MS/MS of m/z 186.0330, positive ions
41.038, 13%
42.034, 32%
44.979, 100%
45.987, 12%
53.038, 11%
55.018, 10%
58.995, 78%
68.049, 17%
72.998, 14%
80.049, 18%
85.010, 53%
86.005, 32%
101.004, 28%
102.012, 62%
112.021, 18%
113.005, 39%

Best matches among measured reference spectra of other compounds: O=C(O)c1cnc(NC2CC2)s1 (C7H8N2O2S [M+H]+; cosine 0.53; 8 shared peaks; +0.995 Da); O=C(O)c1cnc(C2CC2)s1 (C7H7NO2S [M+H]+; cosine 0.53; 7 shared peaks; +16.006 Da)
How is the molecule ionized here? [M+H]+
Formulas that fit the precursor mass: C6H7N3O2S (-0.9 ppm), C5H9ClFNO3 (+1.2 ppm), C4H9FNO4P (+2.2 ppm)
What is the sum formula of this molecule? C6H7N3O2S
Label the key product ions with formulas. 102.012 C2H4N3S+, 58.995 C2H3S+, 44.979 CHS+
Annotated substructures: carboxylic acid, thioether
Exam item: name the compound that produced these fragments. 5H,6H,7H-[1,2,3]triazolo[4,3-b][1,3]thiazine-6-carboxylic acid
Identify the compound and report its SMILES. O=C(O)C1CSc2cnnn2C1
Instrument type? Orbitrap ID-X
CE: NCE 60
